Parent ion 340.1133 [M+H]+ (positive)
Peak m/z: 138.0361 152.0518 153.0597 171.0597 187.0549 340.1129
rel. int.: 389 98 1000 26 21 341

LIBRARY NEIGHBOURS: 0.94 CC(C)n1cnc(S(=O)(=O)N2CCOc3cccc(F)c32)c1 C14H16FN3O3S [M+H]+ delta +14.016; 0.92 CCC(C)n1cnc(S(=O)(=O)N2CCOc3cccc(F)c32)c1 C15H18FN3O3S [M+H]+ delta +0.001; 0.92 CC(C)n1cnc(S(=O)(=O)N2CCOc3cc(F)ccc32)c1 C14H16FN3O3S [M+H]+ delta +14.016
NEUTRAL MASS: 339.1053
FORMULA: C15H18FN3O3S
SMILES: CC(C)Cn1cnc(S(=O)(=O)N2CCOc3cccc(F)c32)c1
INSTRUMENT: Bruker timsTOF Pro 2
COLLISION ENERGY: 20/40/60 eV combined
CCS: 176.0
